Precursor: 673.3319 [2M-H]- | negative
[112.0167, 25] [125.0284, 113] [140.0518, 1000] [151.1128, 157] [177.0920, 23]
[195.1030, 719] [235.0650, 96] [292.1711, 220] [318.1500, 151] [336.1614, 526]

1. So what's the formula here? C18H24FNO4
2. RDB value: 7
3. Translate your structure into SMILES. COc1cc(F)cc(NC(=O)C(C)(CC(=O)O)C2CCCCC2)c1
4. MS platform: Bruker timsTOF Pro 2
5. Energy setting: 60 eV
6. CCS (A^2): 251.9
